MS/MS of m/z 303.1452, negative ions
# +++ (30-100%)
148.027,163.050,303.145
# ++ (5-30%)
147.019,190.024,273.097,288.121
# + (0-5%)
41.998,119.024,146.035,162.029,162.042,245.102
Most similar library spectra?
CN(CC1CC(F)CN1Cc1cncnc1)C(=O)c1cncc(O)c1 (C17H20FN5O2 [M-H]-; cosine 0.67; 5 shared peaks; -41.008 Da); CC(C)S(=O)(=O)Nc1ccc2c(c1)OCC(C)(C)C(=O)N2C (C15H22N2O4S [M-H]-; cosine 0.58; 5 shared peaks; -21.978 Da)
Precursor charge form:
[M-H]-
Molecular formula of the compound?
C15H20N4O3
PRECURSOR_FORMULA:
C15H19N4O3-
Annotate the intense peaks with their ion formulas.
288.121 C14H16N4O3-; 273.097 C13H13N4O3-; 119.024 C6H3N2O-
Detected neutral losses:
CH3 (a methyl radical) to 288.121
Informative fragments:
41.998 = cyanate
How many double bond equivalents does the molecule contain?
8
SMILES:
COc1ccc(OC)c(Nc2nc(=O)c(C(C)(C)C)n[nH]2)c1
MS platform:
Orbitrap ID-X
Which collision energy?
NCE 20/45/60 merged
